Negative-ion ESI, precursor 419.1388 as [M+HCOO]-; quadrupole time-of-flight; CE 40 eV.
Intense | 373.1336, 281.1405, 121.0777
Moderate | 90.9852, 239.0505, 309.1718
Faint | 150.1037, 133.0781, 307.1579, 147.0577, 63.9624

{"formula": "C18H22N4O3S", "neutral_losses": "CH2O2 (formic acid from the adduct) to 373.1336", "groups": "amide, aniline nitrogen, sulfonamide, benzene ring, piperidine, imidazole", "smiles": "O=C(c1ccc(N2CCCS2(=O)=O)cc1)N1CCC(c2ncc[nH]2)CC1"}
